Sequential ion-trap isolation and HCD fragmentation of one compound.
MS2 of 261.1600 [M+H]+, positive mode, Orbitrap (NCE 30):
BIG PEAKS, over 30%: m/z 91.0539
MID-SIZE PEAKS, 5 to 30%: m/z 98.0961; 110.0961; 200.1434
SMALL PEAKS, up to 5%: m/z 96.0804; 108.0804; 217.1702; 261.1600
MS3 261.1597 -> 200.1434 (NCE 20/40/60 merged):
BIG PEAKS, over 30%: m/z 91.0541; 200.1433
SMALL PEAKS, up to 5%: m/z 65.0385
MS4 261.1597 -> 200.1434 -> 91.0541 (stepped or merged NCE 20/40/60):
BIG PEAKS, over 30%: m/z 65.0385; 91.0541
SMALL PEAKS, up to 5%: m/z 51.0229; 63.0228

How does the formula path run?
C15H21N2O2+ -(CH3NO2)-> C14H18N+ -(C7H11N)-> C7H7+
FORMULA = C15H20N2O2
SMILES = CC1CN(C(=O)OCc2ccccc2)C12CCNC2
